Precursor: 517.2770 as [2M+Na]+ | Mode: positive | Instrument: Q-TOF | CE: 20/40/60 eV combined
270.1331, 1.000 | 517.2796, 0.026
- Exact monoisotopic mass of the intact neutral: 247.1433
- Which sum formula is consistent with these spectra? C12H17N5O
